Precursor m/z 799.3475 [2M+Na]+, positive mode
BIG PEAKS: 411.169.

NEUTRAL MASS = 388.1787
FORMULA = C24H24N2O3
PRECURSOR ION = C48H48N4NaO6+
FRAGMENTS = 411.169 C24H24N2NaO3+
RDBE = 14
INSTRUMENT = Bruker timsTOF Pro 2
COLLISION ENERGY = 60 eV
CCS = 286.2
